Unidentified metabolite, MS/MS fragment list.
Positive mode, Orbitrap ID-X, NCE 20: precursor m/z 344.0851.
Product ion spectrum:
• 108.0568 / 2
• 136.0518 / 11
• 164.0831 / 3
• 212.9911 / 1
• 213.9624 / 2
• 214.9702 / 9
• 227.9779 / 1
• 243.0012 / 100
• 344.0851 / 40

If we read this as [M+H]+, the neutral should be 344.0851 - 1.0073 = 343.0778 Da.
The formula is C15H22BrNO3 (-1.4 ppm, RDBE 5).
Explaining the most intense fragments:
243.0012 C10H12BrO2+, loss of C5H11NO
214.9702 C8H8BrO2+, loss of C7H15NO
164.0831 C10H12O2+, loss of C5H11BrNO
Note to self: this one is O1CCCC1CNCc1cc(Br)cc(OC)c1OCC, C15H22BrNO3.
